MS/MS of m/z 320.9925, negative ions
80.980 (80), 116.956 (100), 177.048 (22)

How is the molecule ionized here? [M-H]-. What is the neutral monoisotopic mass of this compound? 322.0001. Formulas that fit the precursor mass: C14H11ClN2OS2 (-1.1 ppm), C9H3ClF4N6O (+1.5 ppm), C10H8ClFN2O7 (-2.0 ppm), C9H11ClF4N2S2 (+2.9 ppm), C16H6ClF3O2 (-3.3 ppm); 51 CHNOPSFCl formulas within 5 ppm. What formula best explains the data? C14H11ClN2OS2. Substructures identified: amide; benzene ring; thiophene; thiazole; aryl chloride. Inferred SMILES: CCc1cccc2sc(NC(=O)c3ccc(Cl)s3)nc12. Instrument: Orbitrap ID-X. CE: NCE 60.
